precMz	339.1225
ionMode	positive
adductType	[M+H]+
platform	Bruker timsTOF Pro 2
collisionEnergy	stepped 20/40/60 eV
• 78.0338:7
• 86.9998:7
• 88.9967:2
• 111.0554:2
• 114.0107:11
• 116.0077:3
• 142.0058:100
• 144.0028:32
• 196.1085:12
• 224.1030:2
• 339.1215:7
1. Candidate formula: C15H19ClN4O3
2. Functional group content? amide; morpholine; aryl chloride
3. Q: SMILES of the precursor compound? CC(C)c1nnc(C2CN(C(=O)c3cc(Cl)cn3C)CCO2)o1
